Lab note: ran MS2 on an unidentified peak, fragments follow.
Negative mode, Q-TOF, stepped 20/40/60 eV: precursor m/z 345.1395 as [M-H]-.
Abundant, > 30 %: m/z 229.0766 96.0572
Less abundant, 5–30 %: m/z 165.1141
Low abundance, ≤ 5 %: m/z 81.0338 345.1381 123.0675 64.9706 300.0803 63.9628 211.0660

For [M-H]- the neutral molecule weighs 345.1395 + 1.0073 = 346.1468.
Mass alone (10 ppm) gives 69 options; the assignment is C17H22N4O2S, error +1.2 ppm, RDBE 9.
Going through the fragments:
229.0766 C8H13N4O2S-, loss of C9H8
165.1141 C8H13N4-, loss of C9H8O2S
123.0675 C5H7N4-, loss of C12H14O2S
96.0572 C4H6N3-, loss of C13H15NO2S
64.9706 HO2S-, loss of C17H20N4
Substructures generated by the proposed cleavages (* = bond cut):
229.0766 *S(=O)(=O)NC1CCCn2nc(CC)nc21
165.1141 *NC1CCCn2nc(CC)nc21
96.0572 *c1nc(CC)nn1*
Everything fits CCc1nc2n(n1)CCCC2NS(=O)(=O)C1Cc2ccccc2C1, a C17H22N4O2S molecule.
